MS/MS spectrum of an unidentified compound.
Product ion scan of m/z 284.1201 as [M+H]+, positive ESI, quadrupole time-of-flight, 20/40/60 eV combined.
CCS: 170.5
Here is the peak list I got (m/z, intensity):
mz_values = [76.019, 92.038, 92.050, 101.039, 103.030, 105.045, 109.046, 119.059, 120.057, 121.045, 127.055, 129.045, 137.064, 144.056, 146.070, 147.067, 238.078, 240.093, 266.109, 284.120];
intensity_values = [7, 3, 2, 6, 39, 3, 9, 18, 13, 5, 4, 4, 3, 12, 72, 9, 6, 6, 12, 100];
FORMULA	C16H14FN3O
SMILES	N#Cc1ccc(N2CCOC(c3ccc(F)cc3)C2)nc1
